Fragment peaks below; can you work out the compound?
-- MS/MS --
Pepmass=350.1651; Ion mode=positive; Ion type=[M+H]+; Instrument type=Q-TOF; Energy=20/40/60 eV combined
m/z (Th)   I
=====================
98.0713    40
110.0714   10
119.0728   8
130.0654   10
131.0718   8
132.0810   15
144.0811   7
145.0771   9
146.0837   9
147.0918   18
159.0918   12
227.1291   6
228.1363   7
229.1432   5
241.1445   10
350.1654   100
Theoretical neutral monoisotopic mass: 349.1572. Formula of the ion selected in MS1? C16H24N5O2S+. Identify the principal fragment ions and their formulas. 147.0918 C9H11N2+; 132.0810 C9H10N+; 98.0713 C4H8N3+. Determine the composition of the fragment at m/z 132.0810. C9H10N+. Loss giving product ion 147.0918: C7H13N3O2S. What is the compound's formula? C16H23N5O2S. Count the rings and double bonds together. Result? 8. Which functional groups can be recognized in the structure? aniline nitrogen, sulfonamide, benzene ring. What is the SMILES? CCc1nc(CNc2cccc3c2CCN(S(=O)(=O)CC)C3)n[nH]1.
